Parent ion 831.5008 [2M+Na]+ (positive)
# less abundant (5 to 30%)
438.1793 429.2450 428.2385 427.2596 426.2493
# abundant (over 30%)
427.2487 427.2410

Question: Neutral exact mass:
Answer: 404.2576
Question: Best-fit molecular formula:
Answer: C25H32N4O
Question: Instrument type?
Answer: Bruker timsTOF Pro 2
Question: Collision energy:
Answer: 20 eV
Question: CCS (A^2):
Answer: 288.8
